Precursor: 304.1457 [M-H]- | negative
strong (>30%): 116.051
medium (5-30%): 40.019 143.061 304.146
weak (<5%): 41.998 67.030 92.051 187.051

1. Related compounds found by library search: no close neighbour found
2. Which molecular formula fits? C19H19N3O
3. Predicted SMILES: CC(C)c1cccc(NC(=O)c2ccc(-n3cccn3)cc2)c1
4. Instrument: Orbitrap ID-X, MSn scans merged into one pseudo-MS2
5. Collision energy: NCE 20/40/45/60 merged
